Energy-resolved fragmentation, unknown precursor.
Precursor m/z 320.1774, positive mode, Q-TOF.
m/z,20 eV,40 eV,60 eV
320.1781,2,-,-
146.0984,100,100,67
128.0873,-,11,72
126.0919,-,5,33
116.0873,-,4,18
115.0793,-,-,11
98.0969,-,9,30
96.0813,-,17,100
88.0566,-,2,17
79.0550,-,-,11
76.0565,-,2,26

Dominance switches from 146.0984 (C7H13FNO+) to 96.0813 (C6H10N+) across the collision energy range.
Question: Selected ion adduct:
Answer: [M+H]+
Question: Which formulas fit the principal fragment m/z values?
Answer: 146.0984 C7H13FNO+, 128.0873 C7H11FN+, 126.0919 C7H12NO+, 116.0873 C6H11FN+, 115.0793 C6H10FN+, 98.0969 C6H12N+, 96.0813 C6H10N+, 88.0566 C4H7FN+
Question: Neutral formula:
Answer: C17H22FN3O2
Question: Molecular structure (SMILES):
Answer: Cc1ccccc1Cc1noc(CN2CCCC(F)(CO)C2)n1
